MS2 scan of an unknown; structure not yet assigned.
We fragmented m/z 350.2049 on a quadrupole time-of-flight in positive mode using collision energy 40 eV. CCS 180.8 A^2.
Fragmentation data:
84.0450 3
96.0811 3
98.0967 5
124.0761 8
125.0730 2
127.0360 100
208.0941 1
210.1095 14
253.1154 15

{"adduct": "[M+H]+", "neutral_mass": "349.1966", "precursor_ion": "C19H26F2N3O+", "formula": "C19H25F2N3O", "rdbe": "8", "smiles": "c1(F)ccc(CN2CCC(NC(=O)N(CC=C)C3CC3)CC2)cc1F"}
